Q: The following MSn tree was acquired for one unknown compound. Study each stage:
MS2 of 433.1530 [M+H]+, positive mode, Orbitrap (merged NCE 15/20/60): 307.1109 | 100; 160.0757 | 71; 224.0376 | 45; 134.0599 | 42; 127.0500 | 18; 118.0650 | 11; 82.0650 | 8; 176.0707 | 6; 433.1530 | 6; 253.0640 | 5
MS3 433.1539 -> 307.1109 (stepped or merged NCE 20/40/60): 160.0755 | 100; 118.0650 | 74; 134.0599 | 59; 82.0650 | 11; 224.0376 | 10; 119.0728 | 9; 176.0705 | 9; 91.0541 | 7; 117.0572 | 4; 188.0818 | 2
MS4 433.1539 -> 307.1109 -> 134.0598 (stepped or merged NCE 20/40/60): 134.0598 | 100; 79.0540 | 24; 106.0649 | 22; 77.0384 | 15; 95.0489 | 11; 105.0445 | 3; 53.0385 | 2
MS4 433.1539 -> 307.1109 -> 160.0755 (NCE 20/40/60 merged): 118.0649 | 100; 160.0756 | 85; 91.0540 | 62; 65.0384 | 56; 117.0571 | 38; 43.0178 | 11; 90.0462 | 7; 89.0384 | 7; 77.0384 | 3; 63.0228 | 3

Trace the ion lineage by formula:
C20H25N4O5S+ -(C5H6N2O2)-> C15H19N2O3S+ -(C7H11NO2S)-> C8H8NO+
C20H25N4O5S+ -(C5H6N2O2)-> C15H19N2O3S+ -(C5H9NO2S)-> C10H10NO+
Q: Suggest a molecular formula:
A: C20H24N4O5S
Q: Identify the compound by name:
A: 1-[5-({4-[(5-methoxypyrimidin-2-yl)oxy]piperidin-1-yl}sulfonyl)-2,3-dihydro-1H-indol-1-yl]ethan-1-one
Q: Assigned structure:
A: COc1cnc(OC2CCN(S(=O)(=O)c3ccc4c(c3)CCN4C(C)=O)CC2)nc1
